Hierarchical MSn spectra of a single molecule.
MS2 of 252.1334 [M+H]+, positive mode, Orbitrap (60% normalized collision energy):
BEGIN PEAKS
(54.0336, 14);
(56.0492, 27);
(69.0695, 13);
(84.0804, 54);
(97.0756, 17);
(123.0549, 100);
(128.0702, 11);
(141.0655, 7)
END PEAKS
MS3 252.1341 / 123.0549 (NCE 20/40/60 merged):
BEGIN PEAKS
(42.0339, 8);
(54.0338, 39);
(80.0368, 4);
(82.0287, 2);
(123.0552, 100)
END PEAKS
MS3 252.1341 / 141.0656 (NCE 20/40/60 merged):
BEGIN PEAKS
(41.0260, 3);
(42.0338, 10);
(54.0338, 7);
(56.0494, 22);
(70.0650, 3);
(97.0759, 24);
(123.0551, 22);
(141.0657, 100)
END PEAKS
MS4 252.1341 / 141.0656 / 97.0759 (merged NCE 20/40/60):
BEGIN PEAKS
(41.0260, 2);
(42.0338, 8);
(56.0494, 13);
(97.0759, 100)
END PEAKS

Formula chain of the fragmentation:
C12H18N3O3+, minus C6H11NO2 gives C6H7N2O+
1. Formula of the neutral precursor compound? C12H17N3O3
2. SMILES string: Cc1cc(C(=O)N2CCCCC2C(=O)O)n(C)n1
